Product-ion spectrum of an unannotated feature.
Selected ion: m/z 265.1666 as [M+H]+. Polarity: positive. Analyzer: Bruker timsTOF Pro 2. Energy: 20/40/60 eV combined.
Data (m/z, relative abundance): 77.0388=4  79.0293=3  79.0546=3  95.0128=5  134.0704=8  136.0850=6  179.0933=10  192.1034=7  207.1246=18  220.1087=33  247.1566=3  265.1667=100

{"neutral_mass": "264.1586", "precursor_ion": "C13H21N4O2+", "formula": "C13H20N4O2", "smiles": "CCNC(=O)c1ccc(N2CCCOC(C)C2)nn1"}
